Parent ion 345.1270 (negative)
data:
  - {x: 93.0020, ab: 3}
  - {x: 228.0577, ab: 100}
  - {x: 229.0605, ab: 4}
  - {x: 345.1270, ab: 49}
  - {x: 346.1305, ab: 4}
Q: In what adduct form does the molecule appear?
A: [M-H]-
Q: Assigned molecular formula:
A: C18H22N2O3S
Q: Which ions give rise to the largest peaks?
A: 93.0020 C2H5O2S-
Q: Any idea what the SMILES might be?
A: COc1cc(NC2CCc3ccccc32)ccc1NS(=O)(=O)CC
Q: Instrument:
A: Bruker timsTOF Pro 2
Q: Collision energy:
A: 20 eV
Q: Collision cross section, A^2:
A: 190.6
